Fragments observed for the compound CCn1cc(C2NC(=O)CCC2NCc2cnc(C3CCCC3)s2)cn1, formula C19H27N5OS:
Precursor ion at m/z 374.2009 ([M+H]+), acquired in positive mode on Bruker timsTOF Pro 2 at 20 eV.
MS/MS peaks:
BIG PEAKS	166.0694	291.1640	374.2015
MID-SIZE PEAKS	109.0763	192.1134	208.1324	262.1022	262.1375	274.1380	279.1273	357.1753
SMALL PEAKS	98.0060	168.0651	183.0950	196.0899	204.1138	221.1401	245.1408	293.1616	345.1741
